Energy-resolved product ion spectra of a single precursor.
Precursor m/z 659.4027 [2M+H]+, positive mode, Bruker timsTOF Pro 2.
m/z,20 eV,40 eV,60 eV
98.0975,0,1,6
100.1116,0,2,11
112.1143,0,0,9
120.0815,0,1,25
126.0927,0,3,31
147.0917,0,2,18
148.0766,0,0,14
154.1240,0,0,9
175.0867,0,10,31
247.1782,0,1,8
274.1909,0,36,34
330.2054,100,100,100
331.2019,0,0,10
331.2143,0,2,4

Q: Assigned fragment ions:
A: 330.2054 C16H24N7O+; 148.0766 C9H10NO+; 147.0917 C9H11N2+; 126.0927 C7H12NO+; 120.0815 C8H10N+; 100.1116 C6H14N+
Q: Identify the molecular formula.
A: C16H23N7O
Q: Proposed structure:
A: O=C(C1CCCN(c2ccc3nnnn3n2)C1)N1CCCCCC1
